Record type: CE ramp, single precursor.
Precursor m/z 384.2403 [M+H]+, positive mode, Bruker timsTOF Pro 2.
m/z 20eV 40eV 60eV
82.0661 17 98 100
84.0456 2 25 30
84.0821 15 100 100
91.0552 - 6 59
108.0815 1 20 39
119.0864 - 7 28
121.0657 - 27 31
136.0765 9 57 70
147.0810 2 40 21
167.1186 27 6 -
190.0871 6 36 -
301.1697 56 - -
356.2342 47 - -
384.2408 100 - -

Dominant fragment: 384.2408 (C21H30N5O2+) at low energy, 82.0661 (C5H8N+) at high energy.
1. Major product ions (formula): 190.0871 C11H12NO2+, 147.0810 C10H11O+, 121.0657 C8H9O+, 119.0864 C9H11+, 91.0552 C7H7+, 84.0821 C5H10N+, 84.0456 C4H6NO+, 82.0661 C5H8N+
2. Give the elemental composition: C21H29N5O2
3. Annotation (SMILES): Cc1ccc(OC2CCN(C(=O)c3nnn(C4CCNCC4)c3C)CC2)cc1
